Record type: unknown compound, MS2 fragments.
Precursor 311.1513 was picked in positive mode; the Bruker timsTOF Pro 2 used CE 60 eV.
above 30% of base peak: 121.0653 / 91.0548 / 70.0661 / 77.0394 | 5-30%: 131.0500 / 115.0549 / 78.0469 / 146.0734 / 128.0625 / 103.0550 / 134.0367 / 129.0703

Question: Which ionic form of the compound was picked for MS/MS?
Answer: [M+H]+
Question: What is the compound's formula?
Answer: C17H18N4O2
Question: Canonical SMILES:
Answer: COc1cccc(C2CCCN2C(=O)Cn2ccnc2C#N)c1
